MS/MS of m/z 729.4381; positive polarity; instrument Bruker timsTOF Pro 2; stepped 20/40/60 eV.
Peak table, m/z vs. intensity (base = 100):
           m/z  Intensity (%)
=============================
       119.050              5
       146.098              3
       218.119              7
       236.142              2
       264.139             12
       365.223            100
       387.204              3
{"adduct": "[2M+H]+", "formula": "C23H28N2O2", "rdbe": "11", "smiles": "C1Cc2cc(C)c(C)cc2N1C(=O)c1ccc(CN(C)C(=O)C(C)C)cc1", "name": "N-{[4-(5,6-dimethyl-2,3-dihydro-1H-indole-1-carbonyl)phenyl]methyl}-N,2-dimethylpropanamide"}
